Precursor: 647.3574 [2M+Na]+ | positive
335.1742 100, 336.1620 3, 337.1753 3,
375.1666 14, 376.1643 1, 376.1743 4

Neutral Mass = 312.1838
Formula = C19H24N2O2
Fragments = 335.1742 C19H24N2NaO2+
Rdbe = 9
Instrument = Bruker timsTOF Pro 2
Collision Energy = 60 eV
Ccs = 268.6
